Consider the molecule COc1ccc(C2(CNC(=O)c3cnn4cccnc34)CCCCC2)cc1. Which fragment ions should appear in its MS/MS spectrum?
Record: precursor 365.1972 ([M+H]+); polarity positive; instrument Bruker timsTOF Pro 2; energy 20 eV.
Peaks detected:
121.0653   45%
146.0354   100%
163.0622   72%
203.1435   10%
257.1402   12%
365.1979   86%
